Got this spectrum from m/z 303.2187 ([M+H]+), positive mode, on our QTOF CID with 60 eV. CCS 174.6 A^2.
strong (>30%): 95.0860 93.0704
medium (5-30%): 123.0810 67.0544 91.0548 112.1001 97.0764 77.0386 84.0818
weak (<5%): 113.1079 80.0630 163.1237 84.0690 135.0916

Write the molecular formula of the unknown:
C17H26N4O
Which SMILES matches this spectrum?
CCN1CCN(C(=O)C2=CCCCCC2)CC1c1ncc[nH]1
